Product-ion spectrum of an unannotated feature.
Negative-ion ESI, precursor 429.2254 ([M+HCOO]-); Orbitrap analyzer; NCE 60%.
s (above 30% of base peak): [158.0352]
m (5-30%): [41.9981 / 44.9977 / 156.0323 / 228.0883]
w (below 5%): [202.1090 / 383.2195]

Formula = C20H28N6O2
Smiles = CN(C)c1ncn(-c2cccc(NC(=O)N3CCC(C4CCOCC4)C3)c2)n1
